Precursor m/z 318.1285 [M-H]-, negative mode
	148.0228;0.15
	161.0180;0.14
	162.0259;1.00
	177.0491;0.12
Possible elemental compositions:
C16H21N3O2S (+1.0 ppm), C14H26NO3PS (-4.2 ppm), C15H26ClNO2S (-4.7 ppm), C14H20F3N3S (+8.7 ppm), C12H17N9S (+9.4 ppm); 41 CHNOPSFCl formulas within 10 ppm
Candidate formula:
C16H21N3O2S
What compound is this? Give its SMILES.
C1(C)CN(CCC(=O)O)CCN1c1nc2cccc(C)c2s1
Instrument:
Bruker timsTOF Pro 2
CE:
60 eV
CCS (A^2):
189.7
